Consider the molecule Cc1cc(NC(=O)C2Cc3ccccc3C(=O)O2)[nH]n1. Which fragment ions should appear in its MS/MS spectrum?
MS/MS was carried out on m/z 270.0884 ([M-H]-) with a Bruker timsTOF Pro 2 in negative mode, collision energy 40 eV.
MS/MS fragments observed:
96.0568:22 = C4H6N3-,103.0553:3 = C8H7-,120.0192:5 = C5H2N3O-,122.0353:100 = C5H4N3O-,171.0561:2
Ion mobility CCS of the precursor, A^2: 162.0
